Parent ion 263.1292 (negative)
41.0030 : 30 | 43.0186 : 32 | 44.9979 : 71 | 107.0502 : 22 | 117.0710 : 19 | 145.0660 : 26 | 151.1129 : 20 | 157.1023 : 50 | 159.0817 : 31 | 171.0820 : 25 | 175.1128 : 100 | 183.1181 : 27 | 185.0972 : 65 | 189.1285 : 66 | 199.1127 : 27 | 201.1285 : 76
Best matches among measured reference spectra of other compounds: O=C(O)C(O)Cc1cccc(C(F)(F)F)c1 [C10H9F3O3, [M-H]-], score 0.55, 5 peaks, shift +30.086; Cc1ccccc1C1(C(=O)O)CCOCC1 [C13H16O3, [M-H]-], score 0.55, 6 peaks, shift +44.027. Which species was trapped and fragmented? [M-H]-. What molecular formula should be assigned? C15H20O4. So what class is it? Terpene lactones. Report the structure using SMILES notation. CC1=C2CC(C)(C)CC2C(O)C2=C(C1)C(=O)OC2O. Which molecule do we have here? Blennin B. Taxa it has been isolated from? Lactarius blennius. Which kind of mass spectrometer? Orbitrap ID-X. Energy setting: NCE 60.
